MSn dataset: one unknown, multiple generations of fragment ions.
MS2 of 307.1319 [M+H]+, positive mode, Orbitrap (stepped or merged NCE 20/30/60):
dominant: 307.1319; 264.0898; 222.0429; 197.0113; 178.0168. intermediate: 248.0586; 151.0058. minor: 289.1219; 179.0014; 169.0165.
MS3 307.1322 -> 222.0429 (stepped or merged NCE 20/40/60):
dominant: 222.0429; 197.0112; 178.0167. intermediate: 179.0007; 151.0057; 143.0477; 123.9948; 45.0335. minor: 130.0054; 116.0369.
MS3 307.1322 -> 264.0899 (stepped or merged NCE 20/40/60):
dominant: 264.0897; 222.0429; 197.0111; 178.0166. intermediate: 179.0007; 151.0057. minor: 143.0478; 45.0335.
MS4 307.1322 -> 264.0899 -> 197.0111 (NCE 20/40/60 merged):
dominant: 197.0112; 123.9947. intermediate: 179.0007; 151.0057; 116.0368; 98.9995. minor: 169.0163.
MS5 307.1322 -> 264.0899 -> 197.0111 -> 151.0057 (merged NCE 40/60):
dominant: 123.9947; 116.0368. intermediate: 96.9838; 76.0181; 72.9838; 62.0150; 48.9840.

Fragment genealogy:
C15H20ClN4O+ -(C5H11N)-> C10H9ClN3O+
C15H20ClN4O+ -(C2H5N)-> C13H15ClN3O+
Q: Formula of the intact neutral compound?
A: C15H19ClN4O
Q: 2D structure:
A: CCCN1CCN(C(=O)c2cn3cc(Cl)ccc3n2)CC1
Q: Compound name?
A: 1-{6-CHLOROIMIDAZO[1,2-A]PYRIDINE-2-CARBONYL}-4-PROPYLPIPERAZINE
